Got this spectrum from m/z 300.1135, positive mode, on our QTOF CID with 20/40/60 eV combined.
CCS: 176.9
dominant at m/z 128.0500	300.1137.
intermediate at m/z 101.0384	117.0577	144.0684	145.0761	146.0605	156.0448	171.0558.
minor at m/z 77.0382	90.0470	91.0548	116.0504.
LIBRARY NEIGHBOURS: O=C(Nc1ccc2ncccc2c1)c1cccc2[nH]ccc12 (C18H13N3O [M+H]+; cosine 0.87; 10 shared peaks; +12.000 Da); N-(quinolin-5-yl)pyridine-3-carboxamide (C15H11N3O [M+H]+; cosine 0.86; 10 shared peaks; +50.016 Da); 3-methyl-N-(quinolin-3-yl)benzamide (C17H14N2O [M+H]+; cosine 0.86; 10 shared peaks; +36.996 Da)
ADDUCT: [M+H]+
CANDIDATE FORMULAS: C13H18ClF4N (-0.6 ppm), C19H13N3O (+1.2 ppm), C8H16ClF2N7O (-3.6 ppm), C10H19ClFN3O4 (+4.7 ppm); 33 CHNOPSFCl formulas within 10 ppm
FORMULA: C19H13N3O
RDBE: 15
GROUPS: amide; benzene ring; pyridine
SMILES: O=C(Nc1ccc2ncccc2c1)c1cccc2ncccc12
